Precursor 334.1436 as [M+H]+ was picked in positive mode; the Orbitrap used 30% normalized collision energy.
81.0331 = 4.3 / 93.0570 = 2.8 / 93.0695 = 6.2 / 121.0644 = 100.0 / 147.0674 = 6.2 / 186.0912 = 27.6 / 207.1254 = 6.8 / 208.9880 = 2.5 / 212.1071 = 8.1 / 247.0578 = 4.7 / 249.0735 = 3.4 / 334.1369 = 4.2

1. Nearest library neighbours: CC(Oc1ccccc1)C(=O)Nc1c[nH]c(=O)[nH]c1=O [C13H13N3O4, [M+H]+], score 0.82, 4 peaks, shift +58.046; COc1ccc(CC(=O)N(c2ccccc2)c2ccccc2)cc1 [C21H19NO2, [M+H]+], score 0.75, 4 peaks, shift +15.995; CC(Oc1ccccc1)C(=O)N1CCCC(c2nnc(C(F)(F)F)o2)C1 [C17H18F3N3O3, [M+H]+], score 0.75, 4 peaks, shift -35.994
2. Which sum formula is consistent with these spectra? C21H19NO3
3. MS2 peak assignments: 212.1071 C14H14NO+, 186.0912 C12H12NO+, 147.0674 C9H9NO+, 121.0644 C8H9O+, 93.0695 C7H9+
4. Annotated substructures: amide; benzene ring
5. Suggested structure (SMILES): CC(Oc1ccccc1)C(=O)Nc1ccccc1Oc1ccccc1
